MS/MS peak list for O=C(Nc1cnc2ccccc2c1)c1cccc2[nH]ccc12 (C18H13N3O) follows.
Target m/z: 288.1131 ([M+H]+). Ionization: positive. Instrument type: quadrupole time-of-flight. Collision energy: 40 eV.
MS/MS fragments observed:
large (above 30% of base peak) at m/z 116.050 [C8H6N+]	144.045 [C9H6NO+]	145.077 [C9H9N2+]	171.056 [C10H7N2O+].
medium (5-30%) at m/z 146.059 [C9H8NO+]	288.113 [C18H14N3O+].
small (below 5%) at m/z 89.039	118.066 [C8H8N+].
Ion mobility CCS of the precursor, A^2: 170.1
